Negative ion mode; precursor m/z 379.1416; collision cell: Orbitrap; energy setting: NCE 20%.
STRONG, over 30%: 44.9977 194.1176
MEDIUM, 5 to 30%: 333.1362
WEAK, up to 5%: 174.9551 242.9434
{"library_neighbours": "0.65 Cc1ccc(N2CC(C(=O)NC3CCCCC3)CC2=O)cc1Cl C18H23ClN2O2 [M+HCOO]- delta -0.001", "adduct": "[M+HCOO]-", "formula": "C18H23ClN2O2"}
